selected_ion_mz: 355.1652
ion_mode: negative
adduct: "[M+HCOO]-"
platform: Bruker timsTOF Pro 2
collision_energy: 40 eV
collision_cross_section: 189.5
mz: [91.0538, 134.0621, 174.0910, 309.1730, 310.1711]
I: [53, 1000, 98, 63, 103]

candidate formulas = C14H22F4N2O (+0.6 ppm), C19H22N2O2 (-3.6 ppm), C11H23FN4O5 (+5.6 ppm); 25 CHNOPSFCl formulas within 10 ppm
formula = C19H22N2O2
fragments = 310.1711 C19H22N2O2-; 134.0621 C8H8NO-
groups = amide, benzene ring
smiles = Cc1cccc(C(=O)NCC(C)NC(=O)c2cccc(C)c2)c1
